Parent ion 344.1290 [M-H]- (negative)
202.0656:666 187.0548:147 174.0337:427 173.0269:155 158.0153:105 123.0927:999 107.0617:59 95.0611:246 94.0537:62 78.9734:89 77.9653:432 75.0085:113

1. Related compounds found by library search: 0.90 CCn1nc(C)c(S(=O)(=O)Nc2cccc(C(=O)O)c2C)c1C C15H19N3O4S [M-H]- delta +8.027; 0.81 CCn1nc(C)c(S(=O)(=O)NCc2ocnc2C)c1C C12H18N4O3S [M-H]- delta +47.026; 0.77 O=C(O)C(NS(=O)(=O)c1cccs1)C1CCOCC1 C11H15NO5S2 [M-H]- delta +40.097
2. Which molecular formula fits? C14H23N3O5S
3. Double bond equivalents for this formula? 5
4. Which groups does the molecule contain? carboxylic acid, sulfonamide, piperidine, pyrazole
5. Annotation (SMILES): OC(=O)COC1CCN(S(=O)(=O)c2c(C)nn(CC)c2C)CC1
6. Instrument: Bruker timsTOF Pro 2
7. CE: 60 eV
8. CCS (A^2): 185.7
